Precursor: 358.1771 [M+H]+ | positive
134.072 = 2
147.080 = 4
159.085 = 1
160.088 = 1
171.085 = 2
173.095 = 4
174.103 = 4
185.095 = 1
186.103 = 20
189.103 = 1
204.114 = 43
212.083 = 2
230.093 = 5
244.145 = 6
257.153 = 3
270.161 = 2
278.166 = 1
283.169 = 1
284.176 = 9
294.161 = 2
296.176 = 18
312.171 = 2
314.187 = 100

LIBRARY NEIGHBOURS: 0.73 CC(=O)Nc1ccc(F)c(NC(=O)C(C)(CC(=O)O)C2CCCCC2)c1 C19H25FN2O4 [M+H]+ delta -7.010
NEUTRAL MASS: 357.1689
CANDIDATE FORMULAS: C12H29ClN5O3P (+0.5 ppm), C16H30ClF2NOS (-1.8 ppm), C19H23N3O4 (+2.7 ppm), C10H28N7O3PS (-3.8 ppm); 53 CHNOPSFCl formulas within 10 ppm
FORMULA: C19H23N3O4
NEUTRAL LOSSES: CO2 (carbon dioxide) to 314.187
SMILES: O=C(O)C(C(=O)Nc1ccc2[nH]c(C3CCCO3)nc2c1)C1CCCC1
INSTRUMENT: Bruker timsTOF Pro 2
COLLISION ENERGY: 40 eV
CCS: 195.8
